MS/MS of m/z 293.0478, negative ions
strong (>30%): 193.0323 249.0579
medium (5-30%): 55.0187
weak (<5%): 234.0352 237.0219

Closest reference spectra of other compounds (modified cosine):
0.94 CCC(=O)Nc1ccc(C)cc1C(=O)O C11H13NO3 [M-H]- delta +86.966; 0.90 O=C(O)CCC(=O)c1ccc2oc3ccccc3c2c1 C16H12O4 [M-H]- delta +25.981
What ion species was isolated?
[M-H]-
Monoisotopic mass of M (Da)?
294.0562
Formula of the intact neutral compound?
C14H14O5S
Note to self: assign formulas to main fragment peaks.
249.0579 C13H13O3S-, 237.0219 C11H9O4S-, 193.0323 C10H9O2S-, 55.0187 C3H3O-
Molecule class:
Benzothiophenes / 1-benzothiophenes
Compound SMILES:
O(C)c1cc2sc(C(=O)CCC(=O)O)cc2cc1OC
State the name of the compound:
MSA-2
Instrument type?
Orbitrap ID-X
Collision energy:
NCE 15
